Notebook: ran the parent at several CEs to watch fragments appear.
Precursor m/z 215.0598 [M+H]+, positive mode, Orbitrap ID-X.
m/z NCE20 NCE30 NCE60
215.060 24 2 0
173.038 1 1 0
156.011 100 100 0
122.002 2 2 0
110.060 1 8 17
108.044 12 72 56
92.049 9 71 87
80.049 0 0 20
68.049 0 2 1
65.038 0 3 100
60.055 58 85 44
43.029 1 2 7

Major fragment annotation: 156.011 C6H6NO2S+; 92.049 C6H6N+; 60.055 CH6N3+
Suggest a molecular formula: C7H10N4O2S
Best-matching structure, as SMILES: NC(N)=NS(=O)(=O)c1ccc(N)cc1
Compound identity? sulfaguanidine
